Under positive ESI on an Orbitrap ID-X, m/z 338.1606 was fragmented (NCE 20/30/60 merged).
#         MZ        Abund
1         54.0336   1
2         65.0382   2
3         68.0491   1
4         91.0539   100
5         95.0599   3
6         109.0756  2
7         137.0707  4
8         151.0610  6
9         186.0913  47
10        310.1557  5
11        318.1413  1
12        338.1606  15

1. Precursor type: [M+H]+
2. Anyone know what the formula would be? C18H19N5O2
3. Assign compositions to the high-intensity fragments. 186.0913 C12H12NO+, 151.0610 C6H7N4O+, 91.0539 C7H7+
4. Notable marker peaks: 91.0539 = benzyl/tropylium
5. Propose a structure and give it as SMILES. Cc1cn2nncc2c(=O)n1CC1CC(=O)N(Cc2ccccc2)C1
